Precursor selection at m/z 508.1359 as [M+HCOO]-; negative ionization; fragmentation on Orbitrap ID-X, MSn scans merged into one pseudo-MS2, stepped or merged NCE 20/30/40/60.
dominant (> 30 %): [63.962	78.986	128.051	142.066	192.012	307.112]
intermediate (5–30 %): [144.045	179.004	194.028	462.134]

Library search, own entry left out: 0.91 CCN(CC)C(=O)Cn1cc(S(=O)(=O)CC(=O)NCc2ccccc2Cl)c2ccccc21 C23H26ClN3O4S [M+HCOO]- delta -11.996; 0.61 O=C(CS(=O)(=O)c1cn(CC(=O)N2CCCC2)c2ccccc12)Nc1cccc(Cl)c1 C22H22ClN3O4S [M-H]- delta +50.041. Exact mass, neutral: 463.1377. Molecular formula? C22H23F2N3O4S. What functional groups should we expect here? amide, sulfone, benzene ring, indole, aryl fluoride. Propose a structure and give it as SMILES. CCN(CC)C(=O)Cn1cc(S(=O)(=O)CC(=O)Nc2ccc(F)cc2F)c2ccccc21.
